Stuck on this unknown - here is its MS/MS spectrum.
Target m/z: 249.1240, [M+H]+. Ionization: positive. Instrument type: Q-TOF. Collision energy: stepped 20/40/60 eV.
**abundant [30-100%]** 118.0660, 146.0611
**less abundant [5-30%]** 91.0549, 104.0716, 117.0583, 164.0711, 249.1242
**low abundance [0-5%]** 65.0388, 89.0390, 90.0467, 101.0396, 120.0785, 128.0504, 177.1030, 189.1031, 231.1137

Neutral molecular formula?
C13H16N2O3
Which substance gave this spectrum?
3-{N-methyl-1-[2-(pyridin-3-yl)cyclopropyl]formamido}propanoic acid
SMILES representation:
CN(CCC(=O)O)C(=O)C1CC1c1cccnc1
